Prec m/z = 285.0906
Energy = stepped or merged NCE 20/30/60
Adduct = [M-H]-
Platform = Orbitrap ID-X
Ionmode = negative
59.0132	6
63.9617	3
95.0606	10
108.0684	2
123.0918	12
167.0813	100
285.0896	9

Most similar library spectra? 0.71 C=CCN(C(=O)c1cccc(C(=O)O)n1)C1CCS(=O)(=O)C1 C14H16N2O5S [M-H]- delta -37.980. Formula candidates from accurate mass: C15H14F4O (-0.7 ppm), C9H16F2N2O6 (+0.8 ppm), C10H20F2N2OS2 (-2.2 ppm), C12H18N2O4S (-3.0 ppm); 21 CHNOPSFCl formulas within 5 ppm. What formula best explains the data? C12H18N2O4S. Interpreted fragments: 167.0813 C8H11N2O2-; 123.0918 C7H11N2-; 95.0606 C5H7N2-; 59.0132 C2H3O2-. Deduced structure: Cc1nn(C2CCS(=O)(=O)C2)c(C)c1CCC(=O)O.
